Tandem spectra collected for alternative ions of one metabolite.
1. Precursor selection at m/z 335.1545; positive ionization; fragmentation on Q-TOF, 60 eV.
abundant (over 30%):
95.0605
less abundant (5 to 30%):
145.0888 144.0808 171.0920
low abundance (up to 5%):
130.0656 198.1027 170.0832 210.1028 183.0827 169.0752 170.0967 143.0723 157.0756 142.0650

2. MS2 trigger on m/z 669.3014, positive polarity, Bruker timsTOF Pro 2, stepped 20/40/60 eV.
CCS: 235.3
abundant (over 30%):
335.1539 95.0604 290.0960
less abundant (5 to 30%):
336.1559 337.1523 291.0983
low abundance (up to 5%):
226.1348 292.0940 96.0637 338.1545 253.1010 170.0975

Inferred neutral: 334.1472 from 335.1545 as [M+H]+; 334.1471 from 669.3014 as [2M+H]+
Determine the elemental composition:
C16H22N4O2S
Exercise: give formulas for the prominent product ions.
from the [M+H]+ precursor, 198.1027 C12H12N3+, 145.0888 C10H11N+, 144.0808 C10H10N+, 130.0656 C9H8N+, 95.0605 C5H7N2+
Write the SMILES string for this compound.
CN(C)S(=O)(=O)c1ccc2c(c1)N(Cc1nccn1C)CCC2
